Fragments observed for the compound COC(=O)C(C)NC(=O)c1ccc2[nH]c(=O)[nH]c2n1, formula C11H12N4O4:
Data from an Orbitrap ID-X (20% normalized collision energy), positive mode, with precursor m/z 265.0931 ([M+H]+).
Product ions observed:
strong (>30%): 180.040 205.072
medium (5-30%): 219.088
weak (<5%): 152.045 233.067 265.093
